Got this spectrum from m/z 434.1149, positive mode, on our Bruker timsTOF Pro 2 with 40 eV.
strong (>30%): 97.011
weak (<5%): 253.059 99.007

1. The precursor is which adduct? [M+H]+
2. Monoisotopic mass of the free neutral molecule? 433.1072
3. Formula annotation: C21H18F3N3O2S
4. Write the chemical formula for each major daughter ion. 97.011 C5H5S+
5. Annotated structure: Cc1cc(=O)c(C(=O)N(Cc2cccs2)C2CC2)nn1-c1ccccc1C(F)(F)F
